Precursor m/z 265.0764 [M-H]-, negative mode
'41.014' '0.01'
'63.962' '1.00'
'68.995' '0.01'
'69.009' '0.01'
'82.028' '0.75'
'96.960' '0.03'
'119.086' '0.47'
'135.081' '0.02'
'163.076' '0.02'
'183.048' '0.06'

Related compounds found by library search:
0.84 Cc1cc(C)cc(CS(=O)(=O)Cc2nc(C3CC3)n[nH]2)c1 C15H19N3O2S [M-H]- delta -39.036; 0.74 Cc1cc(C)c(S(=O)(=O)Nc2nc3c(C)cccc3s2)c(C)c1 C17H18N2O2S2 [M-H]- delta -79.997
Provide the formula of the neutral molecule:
C11H14N4O2S
Precursor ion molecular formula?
C11H13N4O2S-
Tentative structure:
Cc1cc(C)c(S(=O)(=O)Nc2ncn[nH]2)c(C)c1
MS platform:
Orbitrap ID-X
Collision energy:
NCE 60%
